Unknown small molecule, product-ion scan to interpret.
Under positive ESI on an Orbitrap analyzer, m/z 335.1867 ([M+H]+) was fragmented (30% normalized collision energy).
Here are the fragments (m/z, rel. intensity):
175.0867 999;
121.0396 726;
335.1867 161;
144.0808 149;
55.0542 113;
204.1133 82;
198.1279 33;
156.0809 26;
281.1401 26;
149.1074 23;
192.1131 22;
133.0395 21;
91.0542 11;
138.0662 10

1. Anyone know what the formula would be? C20H22N4O
2. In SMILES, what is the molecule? O=C(NCCc1c[nH]c2ccccc12)c1ccc(NCC2CC2)nc1
